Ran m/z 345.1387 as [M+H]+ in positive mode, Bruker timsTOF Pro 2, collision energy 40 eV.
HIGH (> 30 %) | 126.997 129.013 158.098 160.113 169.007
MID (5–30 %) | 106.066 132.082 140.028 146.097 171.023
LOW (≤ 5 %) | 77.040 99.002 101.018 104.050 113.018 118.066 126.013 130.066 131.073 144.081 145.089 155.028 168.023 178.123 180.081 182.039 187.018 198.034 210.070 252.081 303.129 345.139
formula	C17H20N4O2S
smiles	CC(=O)Nc1nc(C(=O)NCC2CCN(c3ccccc3)C2)cs1
